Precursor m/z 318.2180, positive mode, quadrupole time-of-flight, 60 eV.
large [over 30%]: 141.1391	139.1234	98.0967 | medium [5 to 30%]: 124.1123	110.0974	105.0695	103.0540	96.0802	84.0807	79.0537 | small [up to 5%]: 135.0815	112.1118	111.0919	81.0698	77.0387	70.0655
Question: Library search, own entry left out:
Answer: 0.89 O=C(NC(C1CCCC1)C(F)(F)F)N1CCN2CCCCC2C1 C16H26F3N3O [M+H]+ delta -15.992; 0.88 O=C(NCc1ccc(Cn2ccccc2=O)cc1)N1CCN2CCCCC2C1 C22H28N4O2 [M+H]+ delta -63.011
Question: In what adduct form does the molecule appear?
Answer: [M+H]+
Question: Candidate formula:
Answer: C18H27N3O2
Question: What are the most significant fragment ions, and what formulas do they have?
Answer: 141.1391 C8H17N2+, 139.1234 C8H15N2+, 110.0974 C7H12N+, 98.0967 C6H12N+, 84.0807 C5H10N+
Question: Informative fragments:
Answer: 84.0807 = tetrahydropyridinium (piperidine type)
Question: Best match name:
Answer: N-[2-(2-methoxyphenyl)ethyl]-octahydro-1H-pyrido[1,2-a]pyrazine-2-carboxamide
Question: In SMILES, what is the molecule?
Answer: COc1ccccc1CCNC(=O)N1CCN2CCCCC2C1
